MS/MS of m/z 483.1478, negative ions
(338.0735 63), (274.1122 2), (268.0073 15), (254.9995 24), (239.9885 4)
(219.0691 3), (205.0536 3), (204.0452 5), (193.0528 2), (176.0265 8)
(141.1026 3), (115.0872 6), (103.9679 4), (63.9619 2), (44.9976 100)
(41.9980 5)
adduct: [M+HCOO]-
formula: C20H27ClN4O3S
precursor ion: C21H28ClN4O5S-
diagnostic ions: 41.9980 = cyanate
groups: sulfonamide, urea, benzene ring, piperidine, aryl chloride
smiles: CC1=C(c2ccc(Cl)cc2)S(=O)(=O)N=C1N1CCC(NC(=O)NC(C)(C)C)CC1
name: 1-{1-[5-(4-CHLOROPHENYL)-4-METHYL-1,1-DIOXIDO-3-ISOTHIAZOLYL]-4-PIPERIDINYL}-3-(2-METHYL-2-PROPANYL)UREA
instrument: Orbitrap ID-X
collision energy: 60% (normalized)
